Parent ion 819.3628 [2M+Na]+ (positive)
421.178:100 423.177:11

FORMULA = C19H30N2O5S
INSTRUMENT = Bruker timsTOF Pro 2
COLLISION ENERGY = 20/40/60 eV combined
CCS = 282.9
